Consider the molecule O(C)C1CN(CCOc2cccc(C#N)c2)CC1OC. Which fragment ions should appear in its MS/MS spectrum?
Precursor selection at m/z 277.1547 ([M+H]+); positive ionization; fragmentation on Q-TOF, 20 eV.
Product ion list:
{277.1553, 100}(C15H21N2O3+) {245.1288, 66}(C14H17N2O2+) {213.1028, 52}(C13H13N2O+) {94.0657, 7}(C6H8N+) {219.1134, 6}(C12H15N2O2+) {71.0496, 3}(C4H7O+)
